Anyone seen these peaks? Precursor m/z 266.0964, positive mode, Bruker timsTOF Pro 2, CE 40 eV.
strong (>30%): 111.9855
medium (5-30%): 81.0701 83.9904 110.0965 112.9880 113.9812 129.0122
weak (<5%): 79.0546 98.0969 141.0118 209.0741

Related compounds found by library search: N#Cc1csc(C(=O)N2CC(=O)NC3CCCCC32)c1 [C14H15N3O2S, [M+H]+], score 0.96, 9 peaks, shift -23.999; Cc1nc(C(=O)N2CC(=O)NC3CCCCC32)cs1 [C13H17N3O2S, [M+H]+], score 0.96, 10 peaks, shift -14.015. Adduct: [M+H]+. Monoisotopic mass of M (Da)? 265.0885. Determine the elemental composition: C12H15N3O2S. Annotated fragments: 209.0741 C10H13N2OS+; 141.0118 C5H5N2OS+; 129.0122 C4H5N2OS+; 111.9855 C4H2NOS+; 110.0965 C7H12N+; 98.0969 C6H12N+; 83.9904 C3H2NS+; 81.0701 C6H9+. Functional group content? amide, lactam, piperazine, thiazole. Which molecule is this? 4-(1,3-thiazole-4-carbonyl)-decahydroquinoxalin-2-one. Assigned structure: O=C1CN(C(=O)c2cscn2)C2CCCCC2N1.
